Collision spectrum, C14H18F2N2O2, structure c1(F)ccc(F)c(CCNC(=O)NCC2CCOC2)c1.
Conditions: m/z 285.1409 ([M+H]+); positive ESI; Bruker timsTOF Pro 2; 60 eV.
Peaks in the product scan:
# Tall (> 30 %)
101.0393; 121.0456
# Medium (5–30 %)
67.0547; 74.0151; 75.0233; 95.0301; 129.0460; 141.0515
CCS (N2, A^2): 161.1
